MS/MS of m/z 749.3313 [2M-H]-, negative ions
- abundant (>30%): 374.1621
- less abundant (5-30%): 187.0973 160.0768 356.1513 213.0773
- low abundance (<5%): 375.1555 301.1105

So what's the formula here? C21H21N5O2. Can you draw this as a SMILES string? CCc1n[nH]c(-c2ccccc2NC(=O)c2ccc(NC(=O)C3CC3)cc2)n1. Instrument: Bruker timsTOF Pro 2. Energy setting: 60 eV. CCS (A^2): 267.0.
